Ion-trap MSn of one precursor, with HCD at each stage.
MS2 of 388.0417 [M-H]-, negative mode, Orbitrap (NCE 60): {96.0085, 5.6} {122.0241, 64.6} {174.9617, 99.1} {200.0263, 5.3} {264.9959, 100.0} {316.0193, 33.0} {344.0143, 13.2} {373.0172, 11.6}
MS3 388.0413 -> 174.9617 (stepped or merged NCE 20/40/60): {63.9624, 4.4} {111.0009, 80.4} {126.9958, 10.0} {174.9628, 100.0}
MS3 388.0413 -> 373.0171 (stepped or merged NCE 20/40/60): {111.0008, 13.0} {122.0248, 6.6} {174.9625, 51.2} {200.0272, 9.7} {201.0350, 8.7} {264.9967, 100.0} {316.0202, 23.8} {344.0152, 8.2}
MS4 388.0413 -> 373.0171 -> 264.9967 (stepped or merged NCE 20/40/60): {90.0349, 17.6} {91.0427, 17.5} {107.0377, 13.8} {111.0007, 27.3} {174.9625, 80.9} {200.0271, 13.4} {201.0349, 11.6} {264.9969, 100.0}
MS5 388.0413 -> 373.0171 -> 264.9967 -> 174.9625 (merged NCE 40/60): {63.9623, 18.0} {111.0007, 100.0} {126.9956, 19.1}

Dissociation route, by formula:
C19H15ClNO4S- -(C13H11NO2)-> C6H4ClO2S-
C19H15ClNO4S- -(CH3)-> C18H12ClNO4S-
Formula	C19H16ClNO4S
Smiles	COc1ccc(Oc2ccc(NS(=O)(=O)c3ccc(Cl)cc3)cc2)cc1
Name	4-chloro-N-[4-(4-methoxyphenoxy)phenyl]benzenesulfonamide
